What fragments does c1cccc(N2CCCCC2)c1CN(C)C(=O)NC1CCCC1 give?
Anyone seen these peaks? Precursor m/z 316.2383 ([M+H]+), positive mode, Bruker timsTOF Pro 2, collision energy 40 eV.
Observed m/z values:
{174.129, 999} C12H16N+
{146.097, 173} C10H12N+
{118.066, 65} C8H8N+
{131.074, 23} C9H9N+
